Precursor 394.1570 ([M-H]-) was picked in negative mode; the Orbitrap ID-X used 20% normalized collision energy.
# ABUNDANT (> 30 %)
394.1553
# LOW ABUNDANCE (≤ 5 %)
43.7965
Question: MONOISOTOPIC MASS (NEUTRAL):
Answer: 395.1645
Question: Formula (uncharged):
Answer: C22H22FN3O3
